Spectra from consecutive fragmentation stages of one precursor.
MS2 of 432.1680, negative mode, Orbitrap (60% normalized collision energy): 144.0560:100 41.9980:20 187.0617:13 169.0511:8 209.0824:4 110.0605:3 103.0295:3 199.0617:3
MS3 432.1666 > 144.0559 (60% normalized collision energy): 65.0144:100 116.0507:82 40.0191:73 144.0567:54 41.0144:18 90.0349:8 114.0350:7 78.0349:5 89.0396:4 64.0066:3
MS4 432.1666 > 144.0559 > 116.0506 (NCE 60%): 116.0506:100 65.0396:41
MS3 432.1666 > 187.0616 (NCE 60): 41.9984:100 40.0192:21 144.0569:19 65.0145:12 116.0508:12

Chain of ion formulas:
C23H22N5O4- -(C15H16N2O4)-> C8H6N3- -(N2)-> C8H6N-
C23H22N5O4- -(C14H15NO3)-> C9H7N4O-
adduct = [M-H]-
formula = C23H23N5O4
smiles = C(=O)(NCc1ccc2c(c1)OCO2)C1CCCN(C(=O)c2cc(-c3ccncc3)n[nH]2)C1
name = N-[(2H-1,3-BENZODIOXOL-5-YL)METHYL]-1-[5-(PYRIDIN-4-YL)-1H-PYRAZOLE-3-CARBONYL]PIPERIDINE-3-CARBOXAMIDE
